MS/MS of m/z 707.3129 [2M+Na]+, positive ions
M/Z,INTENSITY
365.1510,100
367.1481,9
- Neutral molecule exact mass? 342.1613
- Molecular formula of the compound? C16H26N2O4S
- Precursor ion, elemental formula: C32H52N4NaO8S2+
- Instrument: Bruker timsTOF Pro 2
- Energy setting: 40 eV
- Collision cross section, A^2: 256.2
